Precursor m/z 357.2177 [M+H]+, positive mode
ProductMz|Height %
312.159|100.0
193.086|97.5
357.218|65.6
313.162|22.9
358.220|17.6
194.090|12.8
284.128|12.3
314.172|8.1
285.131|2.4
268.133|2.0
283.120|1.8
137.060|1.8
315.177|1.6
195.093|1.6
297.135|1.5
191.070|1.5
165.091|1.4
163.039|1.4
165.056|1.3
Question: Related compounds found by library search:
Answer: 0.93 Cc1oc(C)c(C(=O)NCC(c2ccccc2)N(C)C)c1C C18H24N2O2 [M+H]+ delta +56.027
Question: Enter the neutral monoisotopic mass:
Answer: 356.2100
Question: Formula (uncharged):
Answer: C21H28N2O3
Question: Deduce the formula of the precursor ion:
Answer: C21H29N2O3+
Question: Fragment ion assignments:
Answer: 312.159 C19H22NO3+, 284.128 C17H18NO3+, 193.086 C11H13O3+
Question: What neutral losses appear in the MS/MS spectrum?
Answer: C2H7N (dimethylamine or ethylamine) to 312.159
Question: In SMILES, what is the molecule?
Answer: CCOc1ccc(C(=O)Nc2cc(CN(C)C)ccc2C)cc1OCC
Question: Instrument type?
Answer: Bruker timsTOF Pro 2
Question: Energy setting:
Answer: 20 eV
Question: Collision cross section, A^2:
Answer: 200.7
